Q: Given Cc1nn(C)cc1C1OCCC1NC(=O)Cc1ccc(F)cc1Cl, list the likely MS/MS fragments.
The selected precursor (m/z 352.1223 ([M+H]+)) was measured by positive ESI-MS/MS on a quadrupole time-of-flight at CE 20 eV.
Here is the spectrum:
msms = [(86.0605, 11), (97.0765, 5), (143.0060, 4), (164.1191, 20), (165.1031, 9), (182.1291, 68), (256.0540, 100), (334.1124, 11), (352.1226, 85)]
Collision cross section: 180.3
